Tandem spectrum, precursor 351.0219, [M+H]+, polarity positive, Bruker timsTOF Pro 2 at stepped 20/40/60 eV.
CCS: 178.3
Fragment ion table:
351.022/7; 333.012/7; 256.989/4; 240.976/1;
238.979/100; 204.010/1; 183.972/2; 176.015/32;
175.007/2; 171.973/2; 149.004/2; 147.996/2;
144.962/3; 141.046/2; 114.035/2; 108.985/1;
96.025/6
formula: C15H9Cl2FN4O
smiles: O=C(Nc1cccc(F)n1)c1ccn(-c2ccc(Cl)cc2Cl)n1
